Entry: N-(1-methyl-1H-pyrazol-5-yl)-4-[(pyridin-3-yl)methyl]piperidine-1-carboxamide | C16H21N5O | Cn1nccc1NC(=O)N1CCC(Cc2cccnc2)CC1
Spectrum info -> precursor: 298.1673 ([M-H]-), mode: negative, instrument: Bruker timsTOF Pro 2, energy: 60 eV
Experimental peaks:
92.051 , 100 C6H6N-
118.066 , 83 C8H8N-
116.050 , 60 C8H6N-
107.013 , 18 C4HN3O-
94.041 , 4 C4H4N3-
96.058 , 4 C4H6N3-
81.034 , 3 C5H5O-
122.034 , 3 C5H4N3O-
91.055 , 2 C7H7-
CCS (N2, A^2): 180.6
